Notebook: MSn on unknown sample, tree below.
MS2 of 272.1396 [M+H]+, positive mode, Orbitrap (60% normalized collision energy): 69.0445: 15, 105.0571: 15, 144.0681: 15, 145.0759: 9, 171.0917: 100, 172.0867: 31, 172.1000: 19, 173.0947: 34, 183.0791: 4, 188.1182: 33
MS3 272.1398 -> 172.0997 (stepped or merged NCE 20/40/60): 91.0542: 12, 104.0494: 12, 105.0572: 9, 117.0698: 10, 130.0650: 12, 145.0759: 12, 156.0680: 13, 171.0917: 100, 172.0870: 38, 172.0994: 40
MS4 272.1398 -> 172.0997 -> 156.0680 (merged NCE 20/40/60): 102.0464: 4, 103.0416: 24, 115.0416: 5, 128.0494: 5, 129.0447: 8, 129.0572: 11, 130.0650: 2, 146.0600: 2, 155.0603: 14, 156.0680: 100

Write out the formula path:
C15H18N3O2+ -(C4H6NO2)-> C11H12N2+ -(CH4)-> C10H8N2+
What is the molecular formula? C15H17N3O2
Give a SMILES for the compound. CC(NC(=O)C1(O)CC1)c1ccc(-n2ccnc2)cc1
